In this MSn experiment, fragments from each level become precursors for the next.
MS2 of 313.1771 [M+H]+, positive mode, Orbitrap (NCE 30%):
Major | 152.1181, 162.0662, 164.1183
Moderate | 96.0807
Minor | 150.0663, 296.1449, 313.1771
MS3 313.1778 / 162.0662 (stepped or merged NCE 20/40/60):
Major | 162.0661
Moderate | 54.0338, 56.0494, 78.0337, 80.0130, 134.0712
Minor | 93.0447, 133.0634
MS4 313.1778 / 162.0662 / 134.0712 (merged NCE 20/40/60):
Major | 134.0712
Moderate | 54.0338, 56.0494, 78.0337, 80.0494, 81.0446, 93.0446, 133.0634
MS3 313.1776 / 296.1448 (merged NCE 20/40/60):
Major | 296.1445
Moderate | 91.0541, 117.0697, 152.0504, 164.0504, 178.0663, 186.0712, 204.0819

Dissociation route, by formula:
C16H21N6O+, minus C8H13N3 gives C8H8N3O+, minus CO gives C7H8N3+
What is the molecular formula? C16H20N6O. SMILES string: COc1ccc2[nH]c(CN3CCC(c4ncc[nH]4)CC3)nc2n1.
